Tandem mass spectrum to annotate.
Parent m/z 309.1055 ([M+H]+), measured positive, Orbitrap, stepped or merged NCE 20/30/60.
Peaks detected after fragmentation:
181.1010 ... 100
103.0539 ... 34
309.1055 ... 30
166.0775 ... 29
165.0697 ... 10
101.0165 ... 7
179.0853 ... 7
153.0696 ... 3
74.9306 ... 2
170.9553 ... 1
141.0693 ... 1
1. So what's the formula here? C18H16N2OS
2. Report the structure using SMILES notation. CC(C(=O)Nc1nccs1)(c1ccccc1)c1ccccc1
3. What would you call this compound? 2,2-diphenyl-N-(1,3-thiazol-2-yl)propanamide
